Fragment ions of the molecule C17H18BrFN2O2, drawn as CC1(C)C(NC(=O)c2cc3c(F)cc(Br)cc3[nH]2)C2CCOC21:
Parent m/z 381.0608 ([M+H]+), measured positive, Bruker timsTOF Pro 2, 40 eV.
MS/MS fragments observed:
TALL [over 30%]: 239.9460 [C9H4BrFNO+]
MEDIUM [5 to 30%]: 125.0967 [C8H13O+] 211.9511 [C8H4BrFN+] 142.1230 [C8H16NO+] 184.9405 95.0860 [C7H11+] 107.0862 97.0654 [C6H9O+]
SHORT [up to 5%]: 83.0498 [C5H7O+] 91.0547 [C7H7+] 79.0552 124.1123 [C8H14N+] 69.0711 [C5H9+] 81.0713 [C6H9+]
Ion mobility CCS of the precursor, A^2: 182.9
